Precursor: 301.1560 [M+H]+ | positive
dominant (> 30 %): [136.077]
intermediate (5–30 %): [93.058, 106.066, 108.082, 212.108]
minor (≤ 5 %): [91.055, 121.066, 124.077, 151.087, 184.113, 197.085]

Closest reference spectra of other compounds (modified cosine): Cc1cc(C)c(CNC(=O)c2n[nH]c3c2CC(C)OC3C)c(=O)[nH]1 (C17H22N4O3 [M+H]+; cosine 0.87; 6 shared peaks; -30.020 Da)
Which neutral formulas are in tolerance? C17H20N2O3 (+4.4 ppm), C12H26F2N2S2 (-6.1 ppm), C12H20F4N2O2 (+8.8 ppm); 32 CHNOPSFCl formulas within 10 ppm
Suggest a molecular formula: C17H20N2O3
Assign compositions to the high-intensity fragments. 136.077 C8H10NO+; 108.082 C7H10N+; 106.066 C7H8N+
Determine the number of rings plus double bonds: 9
Deduced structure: COC(C(=O)NCc1c(C)cc(C)[nH]c1=O)c1ccccc1
Which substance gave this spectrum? N-[(4,6-dimethyl-2-oxo-1,2-dihydropyridin-3-yl)methyl]-2-methoxy-2-phenylacetamide
MS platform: Bruker timsTOF Pro 2
CE: 40 eV
